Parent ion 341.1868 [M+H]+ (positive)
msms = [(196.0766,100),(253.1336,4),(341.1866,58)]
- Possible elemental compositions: C13H30ClN4O2P (+0.1 ppm), C20H24N2O3 (+2.4 ppm), C10H25FN8O2S (-2.9 ppm), C15H30F2N2S2 (-6.8 ppm); 41 CHNOPSFCl formulas within 10 ppm
- Candidate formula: C20H24N2O3
- What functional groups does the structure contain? amide; benzene ring; pyridine
- Best-matching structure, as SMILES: Cc1c(C(=O)NC(C)COC2CCOC2)cccc1-c1ccccn1
- Identify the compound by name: 2-methyl-N-[1-(oxolan-3-yloxy)propan-2-yl]-3-(pyridin-2-yl)benzamide
- MS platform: Bruker timsTOF Pro 2
- Which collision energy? 20 eV
- CCS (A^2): 175.8
